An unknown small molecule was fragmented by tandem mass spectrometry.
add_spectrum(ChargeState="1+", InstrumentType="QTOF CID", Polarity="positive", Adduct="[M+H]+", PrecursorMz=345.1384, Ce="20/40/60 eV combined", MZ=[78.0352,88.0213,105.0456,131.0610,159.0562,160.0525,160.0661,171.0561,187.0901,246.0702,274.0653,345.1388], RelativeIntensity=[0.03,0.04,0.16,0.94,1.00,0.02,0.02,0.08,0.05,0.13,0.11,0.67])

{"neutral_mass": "344.1307", "precursor_ion": "C17H21N4O2S+", "fragments": "159.0562 C9H7N2O+; 131.0610 C8H7N2+; 105.0456 C6H5N2+", "formula": "C17H20N4O2S", "rdbe": "10", "groups": "amide, thioether, pyridine, pyrrolidine, imidazole", "smiles": "O=C(C1CSCN1C(=O)Cc1cn2ccccc2n1)N1CCCC1"}
